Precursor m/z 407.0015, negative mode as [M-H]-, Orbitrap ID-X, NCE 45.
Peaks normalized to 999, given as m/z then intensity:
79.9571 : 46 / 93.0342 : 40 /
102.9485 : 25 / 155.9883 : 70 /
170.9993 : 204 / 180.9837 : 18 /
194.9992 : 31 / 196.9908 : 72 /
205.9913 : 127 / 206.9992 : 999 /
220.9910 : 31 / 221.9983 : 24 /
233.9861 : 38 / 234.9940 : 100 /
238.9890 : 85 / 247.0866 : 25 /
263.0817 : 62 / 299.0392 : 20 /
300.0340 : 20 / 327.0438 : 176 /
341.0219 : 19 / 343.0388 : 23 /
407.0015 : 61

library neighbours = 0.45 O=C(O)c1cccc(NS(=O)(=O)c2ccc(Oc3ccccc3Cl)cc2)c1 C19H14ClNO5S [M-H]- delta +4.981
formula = C16H12N2O7S2
precursor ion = C16H11N2O7S2-
fragments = 327.0438 C16H11N2O4S-; 155.9883 C6H4O3S-; 79.9571 O3S-
name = Food Yellow 3 free acid
smiles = O=S(=O)(O)c1ccc(N=Nc2c(O)ccc3cc(S(=O)(=O)O)ccc23)cc1
